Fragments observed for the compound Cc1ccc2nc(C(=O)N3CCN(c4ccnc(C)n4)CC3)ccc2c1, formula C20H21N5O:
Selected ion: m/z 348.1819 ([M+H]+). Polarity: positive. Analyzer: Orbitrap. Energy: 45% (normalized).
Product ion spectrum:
136.0868/0.17 [C7H10N3+];142.0651/0.09 [C10H8N+];160.0755/1.00;169.0760/0.03 [C11H9N2+];188.0706/0.03;209.1074/0.09 [C14H13N2+];213.1023/0.11 [C13H13N2O+];239.1178/0.09 [C15H15N2O+]
